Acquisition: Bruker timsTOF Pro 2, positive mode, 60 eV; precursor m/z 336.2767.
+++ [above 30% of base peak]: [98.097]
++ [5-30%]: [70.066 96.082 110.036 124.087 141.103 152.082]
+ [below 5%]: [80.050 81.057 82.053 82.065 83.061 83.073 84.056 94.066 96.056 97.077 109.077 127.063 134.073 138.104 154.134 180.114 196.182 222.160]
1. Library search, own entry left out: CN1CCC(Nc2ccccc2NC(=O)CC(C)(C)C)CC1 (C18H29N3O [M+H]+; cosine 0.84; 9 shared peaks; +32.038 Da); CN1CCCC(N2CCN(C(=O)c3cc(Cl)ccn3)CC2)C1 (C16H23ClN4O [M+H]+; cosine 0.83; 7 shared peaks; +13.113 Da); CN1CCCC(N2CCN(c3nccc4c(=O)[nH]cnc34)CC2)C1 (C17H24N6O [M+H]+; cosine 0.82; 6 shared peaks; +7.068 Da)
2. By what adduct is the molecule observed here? [M+H]+
3. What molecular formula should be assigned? C18H33N5O
4. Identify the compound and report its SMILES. CC(C)CCn1ncc(NC(=O)NC2CCN(C)CC2)c1C(C)C
